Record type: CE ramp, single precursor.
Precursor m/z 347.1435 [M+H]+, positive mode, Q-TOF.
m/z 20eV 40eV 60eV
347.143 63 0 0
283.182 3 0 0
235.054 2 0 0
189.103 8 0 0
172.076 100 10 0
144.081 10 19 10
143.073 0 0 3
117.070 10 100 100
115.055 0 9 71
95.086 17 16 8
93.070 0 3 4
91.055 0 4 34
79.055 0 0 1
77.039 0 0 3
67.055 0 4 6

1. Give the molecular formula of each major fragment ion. 172.076 C11H10NO+, 144.081 C10H10N+, 95.086 C7H11+, 91.055 C7H7+
2. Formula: C18H22N2O3S
3. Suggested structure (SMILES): Cc1ccc(-c2nc(CNS(=O)(=O)C3CC4CCCC43)co2)cc1
